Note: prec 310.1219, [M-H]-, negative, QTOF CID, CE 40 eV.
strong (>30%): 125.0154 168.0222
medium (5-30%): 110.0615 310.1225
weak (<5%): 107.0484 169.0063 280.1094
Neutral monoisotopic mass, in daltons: 311.1288
Formula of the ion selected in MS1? C16H21ClNO3-
Base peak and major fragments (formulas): 168.0222 C8H7ClNO-; 125.0154 C7H6Cl-; 110.0615 C6H8NO-
m/z 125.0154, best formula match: C7H6Cl-
Seeing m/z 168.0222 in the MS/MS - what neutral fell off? C8H14O2
Elemental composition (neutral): C16H22ClNO3
Rings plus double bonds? 6
List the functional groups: amide; alcohol; benzene ring; aryl chloride
Identify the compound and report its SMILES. Cc1cc(C(=O)NC(CCO)C2CCOCC2)ccc1Cl
